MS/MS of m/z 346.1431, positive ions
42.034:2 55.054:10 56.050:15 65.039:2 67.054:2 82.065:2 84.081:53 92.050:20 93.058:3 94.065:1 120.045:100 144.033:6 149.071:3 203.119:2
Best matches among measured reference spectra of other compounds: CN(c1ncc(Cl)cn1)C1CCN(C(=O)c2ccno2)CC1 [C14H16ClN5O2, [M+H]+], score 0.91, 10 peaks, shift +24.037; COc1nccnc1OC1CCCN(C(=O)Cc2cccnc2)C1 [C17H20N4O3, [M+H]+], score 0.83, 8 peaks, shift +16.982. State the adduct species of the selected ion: [M+H]+. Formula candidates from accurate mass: C9H22Cl2FN9 (-0.3 ppm), C17H20ClN5O (+0.5 ppm), C15H24FN3OS2 (+3.9 ppm), C15H19N7OS (-3.9 ppm); 32 CHNOPSFCl formulas within 5 ppm. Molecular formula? C17H20ClN5O. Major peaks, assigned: 149.071 C8H9N2O+; 144.033 C5H7ClN3+; 120.045 C7H6NO+; 93.058 C6H7N+; 92.050 C6H6N+; 84.081 C5H10N+; 56.050 C3H6N+; 55.054 C4H7+. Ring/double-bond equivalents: 10. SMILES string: CN(c1ncc(Cl)cn1)C1CCN(C(=O)Cc2cccnc2)CC1. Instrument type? Orbitrap ID-X. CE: 60% (normalized).
